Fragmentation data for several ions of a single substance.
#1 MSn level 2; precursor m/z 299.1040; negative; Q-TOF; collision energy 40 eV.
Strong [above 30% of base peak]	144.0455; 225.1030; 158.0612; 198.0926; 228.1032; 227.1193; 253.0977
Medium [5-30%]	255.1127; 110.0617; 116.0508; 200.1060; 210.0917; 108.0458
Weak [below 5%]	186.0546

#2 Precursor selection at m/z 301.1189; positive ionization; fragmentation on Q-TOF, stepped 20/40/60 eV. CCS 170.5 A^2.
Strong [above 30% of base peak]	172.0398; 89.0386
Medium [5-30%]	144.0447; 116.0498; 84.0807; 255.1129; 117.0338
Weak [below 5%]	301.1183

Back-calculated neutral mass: 300.1113 from 299.1040 as [M-H]-, 300.1116 from 301.1189 as [M+H]+.
1. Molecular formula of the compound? C16H16N2O4
2. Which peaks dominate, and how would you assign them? from the [M+H]+ precursor, 172.0398 C10H6NO2+, 144.0447 C9H6NO+, 116.0498 C8H6N+, 89.0386 C7H5+, 84.0807 C5H10N+
3. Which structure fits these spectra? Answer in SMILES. O=C(O)C1CCCCN1C(=O)c1cccc(-c2cnco2)c1
4. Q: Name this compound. 1-[3-(1,3-oxazol-5-yl)benzoyl]piperidine-2-carboxylic acid
